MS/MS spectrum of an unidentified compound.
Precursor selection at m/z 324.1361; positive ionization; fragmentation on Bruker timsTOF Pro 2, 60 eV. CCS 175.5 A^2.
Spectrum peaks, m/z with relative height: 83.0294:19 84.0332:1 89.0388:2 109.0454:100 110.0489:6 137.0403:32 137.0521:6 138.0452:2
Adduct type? [M+H]+. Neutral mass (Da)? 323.1281. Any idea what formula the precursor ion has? C15H19FN3O4+. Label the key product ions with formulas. 137.0403 C8H6FO+, 109.0454 C7H6F+. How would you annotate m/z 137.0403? C8H6FO+. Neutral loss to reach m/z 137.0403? C7H13N3O3. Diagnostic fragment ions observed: 109.0454 = fluorobenzyl. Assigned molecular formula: C15H18FN3O4. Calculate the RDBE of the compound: 8. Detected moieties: amide; methoxy; benzene ring; pyrrolidine; aryl fluoride. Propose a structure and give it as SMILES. COC1CN(C(=O)c2ccc(F)c(C)c2)CC1NC(=O)C(N)=O.
